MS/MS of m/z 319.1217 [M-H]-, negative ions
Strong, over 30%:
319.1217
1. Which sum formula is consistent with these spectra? C17H21ClN2O2
2. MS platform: Orbitrap ID-X
3. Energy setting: NCE 20%
